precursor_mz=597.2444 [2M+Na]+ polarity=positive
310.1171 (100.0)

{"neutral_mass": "287.1270", "formula": "C15H17N3O3", "instrument": "Bruker timsTOF Pro 2", "collision_energy": "20 eV", "ccs": "237.0"}
